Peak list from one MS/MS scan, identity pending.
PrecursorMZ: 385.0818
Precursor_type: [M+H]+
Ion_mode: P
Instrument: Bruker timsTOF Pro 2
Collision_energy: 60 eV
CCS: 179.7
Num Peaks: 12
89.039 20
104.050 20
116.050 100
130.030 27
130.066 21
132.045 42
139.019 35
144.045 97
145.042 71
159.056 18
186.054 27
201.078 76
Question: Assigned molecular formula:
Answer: C17H13ClN6O3
Question: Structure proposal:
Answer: Cn1c(=O)c2ccccc2n2c(CNc3ccc(Cl)c([N+](=O)[O-])c3)nnc12
Question: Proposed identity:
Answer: 1-{[(4-chloro-3-nitrophenyl)amino]methyl}-4-methyl-4H,5H-[1,2,4]triazolo[4,3-a]quinazolin-5-one
